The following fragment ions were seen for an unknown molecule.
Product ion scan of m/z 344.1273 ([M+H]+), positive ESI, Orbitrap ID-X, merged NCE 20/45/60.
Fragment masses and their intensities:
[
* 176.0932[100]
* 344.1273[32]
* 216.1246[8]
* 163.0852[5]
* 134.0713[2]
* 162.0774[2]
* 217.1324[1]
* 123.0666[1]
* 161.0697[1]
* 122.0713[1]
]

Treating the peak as [M+H]+ leaves a neutral of 344.1273 - 1.0073 = 343.1200 Da.
Taking C17H18ClN5O from the 34 candidates at 5 ppm (+0.1 ppm error, RDBE 11).
Diagnostic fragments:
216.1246 C11H14N5+, loss of C6H5ClO
176.0932 C8H10N5+, loss of C9H9ClO
163.0852 C7H9N5+, loss of C10H10ClO
Substructure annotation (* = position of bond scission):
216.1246 *C1CCN(c2cc(CC)nc3ncnn23)C1
163.0852 *N(*)c1cc(CC)nc2ncnn12
Everything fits CCc1cc(N2CCC(Oc3ccc(Cl)cc3)C2)n2ncnc2n1, a C17H18ClN5O molecule.
